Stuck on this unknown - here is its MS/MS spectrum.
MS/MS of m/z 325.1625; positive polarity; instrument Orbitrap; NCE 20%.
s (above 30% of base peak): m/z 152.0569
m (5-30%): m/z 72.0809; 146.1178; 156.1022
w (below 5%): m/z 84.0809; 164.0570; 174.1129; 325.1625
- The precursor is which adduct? [M+H]+
- Determine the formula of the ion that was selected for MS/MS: C13H21N6O4+
- Annotate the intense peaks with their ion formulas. 174.1129 C8H16NO3+, 156.1022 C8H14NO2+, 152.0569 C5H6N5O+, 146.1178 C7H16NO2+, 84.0809 C5H10N+, 72.0809 C4H10N+
- Note: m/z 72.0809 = C4H10N+
- Which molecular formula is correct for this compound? C13H20N6O4
- Propose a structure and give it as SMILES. CC(C)C(N)C(=O)OCCOCn1cnc2c(=O)nc(N)[nH]c21
- Molecule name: Valacyclovir
